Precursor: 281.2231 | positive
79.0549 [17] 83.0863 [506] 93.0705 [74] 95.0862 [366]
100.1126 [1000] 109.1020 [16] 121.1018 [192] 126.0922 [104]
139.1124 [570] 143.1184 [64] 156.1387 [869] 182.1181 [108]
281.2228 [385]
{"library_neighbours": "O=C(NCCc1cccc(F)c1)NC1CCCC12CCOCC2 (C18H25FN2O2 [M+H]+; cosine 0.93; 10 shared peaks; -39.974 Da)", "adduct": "[M+H]+", "formula": "C16H28N2O2", "groups": "urea; prenyl", "smiles": "CC(C)=CCCNC(=O)NC1CCCC12CCOCC2", "instrument": "Bruker timsTOF Pro 2", "collision_energy": "20 eV", "ccs": "169.2"}
